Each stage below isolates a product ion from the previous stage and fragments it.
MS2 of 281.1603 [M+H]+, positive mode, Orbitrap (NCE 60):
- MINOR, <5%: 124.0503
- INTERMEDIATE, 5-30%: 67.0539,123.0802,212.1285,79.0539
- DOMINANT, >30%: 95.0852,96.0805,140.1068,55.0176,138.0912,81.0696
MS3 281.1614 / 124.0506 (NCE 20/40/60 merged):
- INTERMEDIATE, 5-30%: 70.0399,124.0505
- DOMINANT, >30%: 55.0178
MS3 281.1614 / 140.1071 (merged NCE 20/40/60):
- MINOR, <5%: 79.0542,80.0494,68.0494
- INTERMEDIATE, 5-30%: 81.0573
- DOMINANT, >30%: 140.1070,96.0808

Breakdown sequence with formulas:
C13H21N4O3+, minus C8H15NO2 gives C5H6N3O+
C13H21N4O3+, minus C5H7N3O2 gives C8H14NO+
formula: C13H20N4O3
smiles: O=C(O)CCC1CCCN(C(=O)CCn2cncn2)C1
